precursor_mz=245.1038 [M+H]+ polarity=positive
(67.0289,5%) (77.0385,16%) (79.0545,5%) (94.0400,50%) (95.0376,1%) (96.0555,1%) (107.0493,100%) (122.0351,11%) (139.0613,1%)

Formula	C12H12N4O2
Diagnostic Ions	107.0493 = hydroxybenzyl; 77.0385 = phenyl
Groups	amide; phenol; benzene ring
Smiles	Nc1nccnc1C(=O)NCc1ccc(O)cc1
Instrument	Bruker timsTOF Pro 2
Collision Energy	40 eV
Ccs	163.0
